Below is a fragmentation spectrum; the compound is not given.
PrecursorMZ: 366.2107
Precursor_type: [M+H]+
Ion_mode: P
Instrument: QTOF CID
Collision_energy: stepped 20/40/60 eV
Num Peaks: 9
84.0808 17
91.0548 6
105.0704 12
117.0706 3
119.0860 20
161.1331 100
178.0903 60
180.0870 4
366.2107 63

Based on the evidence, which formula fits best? C20H31NO3S. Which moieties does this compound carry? amide; benzene ring; piperidine. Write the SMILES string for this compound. CC(C(=O)N1CCC(S(=O)(=O)CC)CC1)c1cccc(CC(C)C)c1. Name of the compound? 1-[4-(ethanesulfonyl)piperidin-1-yl]-2-[3-(2-methylpropyl)phenyl]propan-1-one.
